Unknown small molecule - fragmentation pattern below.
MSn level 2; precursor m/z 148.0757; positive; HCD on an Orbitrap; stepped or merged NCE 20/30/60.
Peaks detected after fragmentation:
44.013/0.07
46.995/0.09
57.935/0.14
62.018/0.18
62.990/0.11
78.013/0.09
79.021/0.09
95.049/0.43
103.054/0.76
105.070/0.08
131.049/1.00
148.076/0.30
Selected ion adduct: [M+H]+. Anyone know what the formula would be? C9H9NO. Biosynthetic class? Shikimates and Phenylpropanoids; Phenylpropanoids (C6-C3). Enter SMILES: NC(=O)C=Cc1ccccc1. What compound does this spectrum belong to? Cinnamamide. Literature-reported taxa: Penstemon whippleanus.
